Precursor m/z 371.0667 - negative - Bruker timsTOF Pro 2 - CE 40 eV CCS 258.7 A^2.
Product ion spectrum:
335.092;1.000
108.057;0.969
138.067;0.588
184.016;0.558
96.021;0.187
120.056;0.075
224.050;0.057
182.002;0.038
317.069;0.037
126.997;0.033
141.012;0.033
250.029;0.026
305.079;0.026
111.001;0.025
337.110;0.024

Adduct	[M+Cl]-
Formula	C15H17ClN4O3
Precursor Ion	C15H17Cl2N4O3-
Fragments	335.092 C15H16ClN4O3-; 138.067 C6H8N3O-; 120.056 C6H6N3-; 108.057 C5H6N3-; 96.021 C3H2N3O-
Neutral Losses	ClH (hydrogen chloride) to 335.092
Groups	amide, methoxy, benzene ring, aryl chloride
Smiles	c1(Cl)cc(C(=O)NCC2CCOC2c2ncn[nH]2)ccc1OC
Name	3-chloro-4-methoxy-N-{[(2S,3S)-2-(1H-1,2,4-triazol-5-yl)oxolan-3-yl]methyl}benzamide
